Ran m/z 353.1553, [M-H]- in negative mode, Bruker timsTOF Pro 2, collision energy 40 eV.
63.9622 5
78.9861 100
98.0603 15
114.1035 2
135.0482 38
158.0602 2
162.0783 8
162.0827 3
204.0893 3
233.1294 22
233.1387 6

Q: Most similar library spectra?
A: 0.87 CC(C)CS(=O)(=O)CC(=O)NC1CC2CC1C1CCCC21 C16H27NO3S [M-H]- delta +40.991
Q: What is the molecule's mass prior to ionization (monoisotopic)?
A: 354.1613
Q: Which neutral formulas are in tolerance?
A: C13H25F2N4O3P (-1.9 ppm), C17H26N2O4S (+3.5 ppm), C22H26O2S (-7.8 ppm), C17H23FN2O5 (+9.8 ppm); 60 CHNOPSFCl formulas within 10 ppm
Q: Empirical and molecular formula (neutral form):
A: C17H26N2O4S
Q: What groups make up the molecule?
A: amide; sulfone; methoxy; aniline nitrogen; benzene ring; pyrrolidine
Q: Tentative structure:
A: COc1ccccc1N1CCC(NC(=O)CS(=O)(=O)C(C)(C)C)C1
